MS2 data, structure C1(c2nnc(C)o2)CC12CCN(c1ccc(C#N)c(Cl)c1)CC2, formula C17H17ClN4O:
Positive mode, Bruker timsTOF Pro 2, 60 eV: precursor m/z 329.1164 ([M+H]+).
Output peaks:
77.039:85 79.055:87 81.070:70 102.035:40 129.046:45 130.053:54 135.996:100 163.006:75 164.002:36 165.022:91
